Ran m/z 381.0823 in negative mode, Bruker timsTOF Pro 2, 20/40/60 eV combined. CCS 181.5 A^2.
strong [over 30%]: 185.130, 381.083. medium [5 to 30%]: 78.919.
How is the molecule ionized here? [M-H]-. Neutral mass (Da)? 382.0892. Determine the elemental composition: C17H23BrN2O3. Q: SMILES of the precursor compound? C1CC(N(C)CC(=O)O)CCCN1C(=O)Cc1ccccc1Br.
